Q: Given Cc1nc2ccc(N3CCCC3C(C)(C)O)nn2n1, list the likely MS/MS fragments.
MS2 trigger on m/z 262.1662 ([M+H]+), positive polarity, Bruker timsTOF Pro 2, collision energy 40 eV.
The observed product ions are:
**S, above 30% of base peak** 134.059	134.084	135.067 [C6H7N4+]	262.167 [C13H20N5O+]
**M, 5-30%** 70.065 [C4H8N+]	106.053	133.076	146.072	147.080	150.078 [C6H8N5+]	160.087	174.078 [C8H8N5+]	175.090	202.110 [C10H12N5+]	203.116
CCS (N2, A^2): 160.2
